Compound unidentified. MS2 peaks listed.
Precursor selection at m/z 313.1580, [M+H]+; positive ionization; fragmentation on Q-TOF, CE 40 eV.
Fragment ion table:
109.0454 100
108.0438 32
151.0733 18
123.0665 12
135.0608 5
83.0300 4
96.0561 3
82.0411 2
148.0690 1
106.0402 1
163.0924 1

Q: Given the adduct [M+H]+, what is the neutral mass? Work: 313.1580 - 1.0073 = 312.1507 Da.
We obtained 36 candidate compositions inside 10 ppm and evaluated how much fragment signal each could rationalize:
C13H18F2N6O -0.9 ppm, 100%
C18H20F4 +2.0 ppm, 72%
C16H17FN6 +2.7 ppm, 100%
C15H22ClFN4 -3.1 ppm, 90%
C13H21FN6S -8.1 ppm, 100%
Parsimony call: C16H17FN6 (+2.7 ppm, RDBE 11) beats C13H18F2N6O, which covers the fragments equally but needs more heteroatom kinds.
Going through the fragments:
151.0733 C5H7N6+, loss of C11H11F
135.0608 C9H8F+, loss of C7H10N6
109.0454 C7H6F+, loss of C9H12N6; fluorobenzyl
Bond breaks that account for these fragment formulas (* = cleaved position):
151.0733 *Nc1ncnc2c1nnn2C
Solution: N-{[1-(3-fluorophenyl)cyclobutyl]methyl}-3-methyl-3H-[1,2,3]triazolo[4,5-d]pyrimidin-7-amine (C16H17FN6), SMILES Cn1nnc2c(NCC3(c4cccc(F)c4)CCC3)ncnc21.
